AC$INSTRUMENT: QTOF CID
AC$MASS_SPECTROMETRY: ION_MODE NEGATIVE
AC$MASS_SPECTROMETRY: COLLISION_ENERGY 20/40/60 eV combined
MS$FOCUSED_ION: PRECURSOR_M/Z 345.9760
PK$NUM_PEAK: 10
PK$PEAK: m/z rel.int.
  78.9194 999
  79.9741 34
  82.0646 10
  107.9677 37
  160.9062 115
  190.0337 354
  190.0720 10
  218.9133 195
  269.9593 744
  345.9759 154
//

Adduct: [M-H]-
Formula: C12H14BrNO4S
Smiles: COCC1(C(=O)O)CCCN1C(=O)c1sccc1Br
